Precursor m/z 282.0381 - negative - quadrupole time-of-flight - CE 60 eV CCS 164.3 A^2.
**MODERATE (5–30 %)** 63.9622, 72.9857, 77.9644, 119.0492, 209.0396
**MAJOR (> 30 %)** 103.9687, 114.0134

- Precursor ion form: [M-H]-
- What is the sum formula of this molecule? C11H13N3O2S2
- Identify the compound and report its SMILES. Cc1nnc(NS(=O)(=O)CCc2ccccc2)s1
